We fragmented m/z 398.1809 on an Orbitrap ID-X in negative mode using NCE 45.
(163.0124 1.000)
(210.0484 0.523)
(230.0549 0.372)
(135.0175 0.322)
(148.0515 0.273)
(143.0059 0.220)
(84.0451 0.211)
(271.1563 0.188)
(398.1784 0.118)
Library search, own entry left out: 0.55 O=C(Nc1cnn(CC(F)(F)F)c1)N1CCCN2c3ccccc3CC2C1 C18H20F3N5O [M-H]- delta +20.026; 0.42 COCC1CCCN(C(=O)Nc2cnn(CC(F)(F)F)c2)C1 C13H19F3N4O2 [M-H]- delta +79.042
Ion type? [M-H]-
Anyone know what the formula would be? C18H24F3N5O2
Identify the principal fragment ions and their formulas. 271.1563 C15H19N4O-; 230.0549 C9H7F3N3O-; 210.0484 C9H6F2N3O-; 148.0515 C7H6N3O-; 84.0451 C4H6NO-
Output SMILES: c1c(NC(=O)N2CCC(N3CCCC3=O)CC2)c(C2CC2)nn1CC(F)(F)F
